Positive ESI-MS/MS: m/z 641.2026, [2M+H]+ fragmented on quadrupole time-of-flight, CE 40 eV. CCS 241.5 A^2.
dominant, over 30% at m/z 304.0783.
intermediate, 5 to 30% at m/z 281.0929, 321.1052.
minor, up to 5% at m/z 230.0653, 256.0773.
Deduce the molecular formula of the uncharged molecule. C16H14F2N2O3
Notes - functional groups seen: amide; benzene ring
Annotated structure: NC(=O)c1cccc(CNC(=O)c2cccc(OC(F)F)c2)c1
